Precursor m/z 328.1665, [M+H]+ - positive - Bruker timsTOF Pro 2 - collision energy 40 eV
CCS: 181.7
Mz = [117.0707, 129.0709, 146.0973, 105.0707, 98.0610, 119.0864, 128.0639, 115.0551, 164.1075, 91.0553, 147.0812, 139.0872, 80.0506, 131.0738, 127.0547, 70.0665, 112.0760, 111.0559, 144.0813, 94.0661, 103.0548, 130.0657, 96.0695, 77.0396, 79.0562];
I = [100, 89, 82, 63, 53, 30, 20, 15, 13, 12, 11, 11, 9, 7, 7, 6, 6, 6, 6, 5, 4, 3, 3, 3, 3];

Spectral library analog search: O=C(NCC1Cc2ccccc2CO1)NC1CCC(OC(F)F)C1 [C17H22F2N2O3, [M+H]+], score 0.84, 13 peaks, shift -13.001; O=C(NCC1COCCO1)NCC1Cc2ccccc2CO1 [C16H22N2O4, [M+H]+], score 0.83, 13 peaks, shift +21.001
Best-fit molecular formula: C18H21N3O3
What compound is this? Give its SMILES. Cc1noc(C2CC2)c1NC(=O)NCC1Cc2ccccc2CO1
